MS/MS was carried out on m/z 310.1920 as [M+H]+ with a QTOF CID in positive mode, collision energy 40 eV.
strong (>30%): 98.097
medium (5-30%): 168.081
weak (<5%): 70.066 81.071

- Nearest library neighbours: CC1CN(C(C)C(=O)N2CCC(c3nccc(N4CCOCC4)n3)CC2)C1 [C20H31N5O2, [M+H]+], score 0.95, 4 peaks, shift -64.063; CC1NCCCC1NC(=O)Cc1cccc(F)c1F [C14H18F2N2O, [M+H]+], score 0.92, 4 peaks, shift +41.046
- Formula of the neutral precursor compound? C19H23N3O
- Fragment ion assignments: 168.081 C12H10N+; 98.097 C6H12N+
- Identify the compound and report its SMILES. CC1(C(=O)NCc2cccc(-c3ccccn3)c2)CCCCN1
- Substance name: 2-methyl-N-{[3-(pyridin-2-yl)phenyl]methyl}piperidine-2-carboxamide
